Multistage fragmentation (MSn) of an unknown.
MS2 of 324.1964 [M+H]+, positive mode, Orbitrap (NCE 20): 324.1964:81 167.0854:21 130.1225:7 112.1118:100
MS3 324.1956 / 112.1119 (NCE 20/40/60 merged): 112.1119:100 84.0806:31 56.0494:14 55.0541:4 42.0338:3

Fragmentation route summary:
C21H26NO2+, minus C14H12O2 gives C7H14N+
Q: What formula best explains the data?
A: C21H25NO2
Q: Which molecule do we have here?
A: piperidolate
Q: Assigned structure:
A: CCN1CCCC(OC(=O)C(c2ccccc2)c2ccccc2)C1
